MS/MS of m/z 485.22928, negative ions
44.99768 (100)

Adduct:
[M+HCOO]-
Formula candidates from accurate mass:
C25H32N2O5 (-0.1 ppm), C31H30F2 (-1.1 ppm), C22H36ClF3O3 (+1.3 ppm); 51 CHNOPSFCl formulas within 5 ppm
Best-fit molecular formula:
C25H32N2O5
Product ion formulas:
44.99768 CHO2-
RDBE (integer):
11
Enter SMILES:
CCOc1ccc(CCNC(=O)C2CCCN2C(=O)OCc2ccccc2)cc1OCC
Can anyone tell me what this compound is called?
BENZYL 2-{[2-(3,4-DIETHOXYPHENYL)ETHYL]CARBAMOYL}PYRROLIDINE-1-CARBOXYLATE
Instrument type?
Orbitrap ID-X
Which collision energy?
NCE 20
